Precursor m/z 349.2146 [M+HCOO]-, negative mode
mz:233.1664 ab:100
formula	C18H28N2O2
smiles	CCCC(=O)NCC(=O)NC(C)c1ccc(CC(C)C)cc1
instrument	Bruker timsTOF Pro 2
collision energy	40 eV
ccs	194.3
